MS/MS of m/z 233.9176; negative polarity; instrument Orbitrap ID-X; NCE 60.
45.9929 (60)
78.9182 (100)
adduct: [M+Cl]-
formula: C3H6BrNO4
diagnostic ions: 78.9182 = bromide
class: Allyl-type 1,3-dipolar organic compounds / Organic nitro compounds
smiles: O=[N+]([O-])C(Br)(CO)CO
name: bronopol
